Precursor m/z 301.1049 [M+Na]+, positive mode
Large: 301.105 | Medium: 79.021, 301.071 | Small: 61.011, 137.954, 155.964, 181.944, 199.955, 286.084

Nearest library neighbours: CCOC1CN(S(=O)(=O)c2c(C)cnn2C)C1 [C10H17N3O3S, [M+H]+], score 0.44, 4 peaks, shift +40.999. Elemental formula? C15H18O5. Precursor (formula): C15H18NaO5+. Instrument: Orbitrap ID-X. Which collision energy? NCE 20/30/60 merged.
